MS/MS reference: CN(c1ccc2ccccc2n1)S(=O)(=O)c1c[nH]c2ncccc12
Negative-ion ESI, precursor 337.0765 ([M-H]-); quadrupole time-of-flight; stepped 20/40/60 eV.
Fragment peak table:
115.0299	134
116.0377	578
132.0329	214
179.9998	437
244.0882	27
337.0766	999
CCS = 176.1
